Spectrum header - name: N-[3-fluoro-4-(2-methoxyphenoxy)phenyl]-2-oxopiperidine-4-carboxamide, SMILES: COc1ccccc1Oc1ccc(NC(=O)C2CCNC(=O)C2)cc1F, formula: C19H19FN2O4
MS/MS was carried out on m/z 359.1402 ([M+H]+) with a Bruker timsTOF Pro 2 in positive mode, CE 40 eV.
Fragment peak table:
HIGH (above 30% of base peak) at m/z 98.061 [C5H8NO+] 126.055 [C6H8NO2+].
MID (5-30%) at m/z 70.066 [C4H8N+] 77.039 95.050 234.093 [C13H13FNO2+].
LOW (below 5%) at m/z 69.034 [C4H5O+] 80.050 108.045 123.045 [C7H7O2+] 313.136 [C18H18FN2O2+].
